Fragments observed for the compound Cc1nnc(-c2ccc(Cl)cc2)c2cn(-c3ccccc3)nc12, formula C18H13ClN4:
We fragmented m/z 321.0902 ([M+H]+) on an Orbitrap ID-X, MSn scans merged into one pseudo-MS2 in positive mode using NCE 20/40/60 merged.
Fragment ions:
strong (>30%): 321.090 [C18H14ClN4+]
medium (5-30%): 51.023 74.015 [C6H2+] 75.023 [C6H3+] 77.038 [C6H5+] 95.049 104.049 115.054 125.015 [C7H6Cl+] 129.010 139.006 152.026 177.021 244.087 245.095 285.114 [C18H13N4+]
weak (<5%): 89.038 94.041 135.080 243.079
